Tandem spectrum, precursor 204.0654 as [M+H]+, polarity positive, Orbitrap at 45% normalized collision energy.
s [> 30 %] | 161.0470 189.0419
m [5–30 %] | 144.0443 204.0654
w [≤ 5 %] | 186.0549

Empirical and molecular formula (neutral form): C11H9NO3
Suggested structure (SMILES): COc1ccc(C(=O)O)c2cnccc12
What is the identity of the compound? 5-methoxyisoquinoline-8-carboxylic acid
